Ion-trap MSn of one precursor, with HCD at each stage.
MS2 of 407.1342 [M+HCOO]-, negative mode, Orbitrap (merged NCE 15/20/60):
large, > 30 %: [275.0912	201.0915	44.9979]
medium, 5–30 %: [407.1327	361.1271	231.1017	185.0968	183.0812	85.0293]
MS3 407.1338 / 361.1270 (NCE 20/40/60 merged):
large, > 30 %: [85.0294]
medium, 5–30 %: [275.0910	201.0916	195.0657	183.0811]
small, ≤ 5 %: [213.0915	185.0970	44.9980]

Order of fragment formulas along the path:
C20H23O9-, minus CH2O2 gives C19H21O7-
{"formula": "C19H22O7", "name": "Deacetylorientalide", "smiles": "C1(=O)OC2C=C(CO)CCC=C(C=O)C(O)C(OC(=O)C(=C)C)C2C1=C"}
